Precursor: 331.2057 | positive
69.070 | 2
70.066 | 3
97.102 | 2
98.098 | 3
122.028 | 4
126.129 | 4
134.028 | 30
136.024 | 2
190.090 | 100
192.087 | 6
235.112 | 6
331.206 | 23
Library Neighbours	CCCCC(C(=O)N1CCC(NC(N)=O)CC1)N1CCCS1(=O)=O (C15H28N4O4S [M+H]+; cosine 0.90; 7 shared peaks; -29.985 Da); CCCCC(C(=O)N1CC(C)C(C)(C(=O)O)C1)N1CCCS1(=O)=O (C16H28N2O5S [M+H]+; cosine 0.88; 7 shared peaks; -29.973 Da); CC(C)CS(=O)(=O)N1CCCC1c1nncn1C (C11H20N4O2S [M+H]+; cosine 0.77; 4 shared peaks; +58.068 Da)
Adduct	[M+H]+
Neutral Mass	330.1977
Candidate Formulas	C11H25F3N6O2 (-2.1 ppm), C16H30N2O3S (+2.1 ppm), C16H27FN2O4 (+8.9 ppm), C14H29F3N2OS (+9.6 ppm); 22 CHNOPSFCl formulas within 10 ppm
Formula	C16H30N2O3S
Smiles	C1(C)CCCC(NC(=O)C(CCCC)N2CCCS2(=O)=O)C1
Instrument	Bruker timsTOF Pro 2
Collision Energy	stepped 20/40/60 eV
Ccs	182.2
